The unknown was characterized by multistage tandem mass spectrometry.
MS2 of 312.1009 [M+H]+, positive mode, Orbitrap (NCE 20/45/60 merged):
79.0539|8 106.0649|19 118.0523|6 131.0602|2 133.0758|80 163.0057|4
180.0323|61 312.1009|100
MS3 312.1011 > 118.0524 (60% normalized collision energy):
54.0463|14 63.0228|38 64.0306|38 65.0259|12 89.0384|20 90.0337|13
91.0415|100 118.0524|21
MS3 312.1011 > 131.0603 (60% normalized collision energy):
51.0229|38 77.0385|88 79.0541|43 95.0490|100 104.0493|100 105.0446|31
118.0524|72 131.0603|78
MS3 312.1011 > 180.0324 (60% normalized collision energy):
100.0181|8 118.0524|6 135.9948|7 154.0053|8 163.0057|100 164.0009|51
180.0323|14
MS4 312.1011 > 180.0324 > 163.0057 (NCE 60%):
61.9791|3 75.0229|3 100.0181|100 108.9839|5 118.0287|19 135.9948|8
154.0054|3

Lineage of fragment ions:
C16H15ClN5+ -(C9H9ClN3)-> C7H6N2+
C16H15ClN5+ -(C8H8ClN3)-> C8H7N2+
C16H15ClN5+ -(C8H8N2)-> C8H7ClN3+ -(H3N)-> C8H4ClN2+
{"formula": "C16H14ClN5", "smiles": "Clc1ccc2ncnc(N3C4CCC3c3cn[nH]c3C4)c2c1"}
